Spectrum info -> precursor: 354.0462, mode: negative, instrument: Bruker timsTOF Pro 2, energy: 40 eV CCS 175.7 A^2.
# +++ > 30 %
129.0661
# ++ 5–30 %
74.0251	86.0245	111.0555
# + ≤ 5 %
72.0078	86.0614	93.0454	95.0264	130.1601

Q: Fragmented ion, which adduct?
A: [M-H]-
Q: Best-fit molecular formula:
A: C14H18BrN3O3
Q: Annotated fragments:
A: 129.0661 C5H9N2O2-, 111.0555 C5H7N2O-, 74.0251 C2H4NO2-
Q: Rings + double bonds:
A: 7
Q: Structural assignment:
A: C1C(C(N)=O)OCCN1C(=O)NC(C)c1ccc(Br)cc1
